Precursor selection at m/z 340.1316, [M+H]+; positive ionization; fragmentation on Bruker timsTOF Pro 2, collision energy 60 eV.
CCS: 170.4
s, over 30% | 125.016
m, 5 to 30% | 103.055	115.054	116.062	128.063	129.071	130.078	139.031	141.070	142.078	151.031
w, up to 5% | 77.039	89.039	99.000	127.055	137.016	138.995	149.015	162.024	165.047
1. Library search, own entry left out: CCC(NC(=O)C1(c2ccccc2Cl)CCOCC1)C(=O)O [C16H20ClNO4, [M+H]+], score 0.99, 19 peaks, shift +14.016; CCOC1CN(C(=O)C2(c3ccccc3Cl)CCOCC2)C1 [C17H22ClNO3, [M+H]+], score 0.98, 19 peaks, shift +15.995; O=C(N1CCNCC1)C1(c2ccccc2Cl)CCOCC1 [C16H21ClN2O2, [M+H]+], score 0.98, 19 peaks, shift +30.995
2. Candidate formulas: C17H22ClNO4 (+1.7 ppm), C23H17NO2 (-4.7 ppm), C14H19FN5O2P (-5.1 ppm), C11H22F4NO4P (+6.1 ppm), C12H19F6NO3 (-7.6 ppm); 58 CHNOPSFCl formulas within 10 ppm
3. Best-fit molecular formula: C17H22ClNO4
4. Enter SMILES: CCCC(NC(=O)C1(c2ccccc2Cl)CCOCC1)C(=O)O
